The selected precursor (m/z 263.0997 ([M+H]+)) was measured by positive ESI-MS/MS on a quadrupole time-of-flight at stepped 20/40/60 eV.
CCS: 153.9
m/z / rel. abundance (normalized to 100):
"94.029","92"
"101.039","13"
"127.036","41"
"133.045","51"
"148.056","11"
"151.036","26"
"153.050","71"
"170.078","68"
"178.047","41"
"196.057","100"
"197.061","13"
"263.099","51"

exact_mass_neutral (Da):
262.0918
Molecular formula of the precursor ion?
C14H13F2N2O+
Interpreted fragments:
196.057 C10H8F2NO+, 153.050 C9H7F2+, 94.029 C5H4NO+
Note: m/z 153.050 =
C9H7F2+
Lost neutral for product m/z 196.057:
C4H5N
Composition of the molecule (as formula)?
C14H12F2N2O
What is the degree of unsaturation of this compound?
9
Present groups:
amide; benzene ring; aryl fluoride
Structural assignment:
Fc1ccc(F)c2c1CN(C(=O)c1ccc[nH]1)CC2
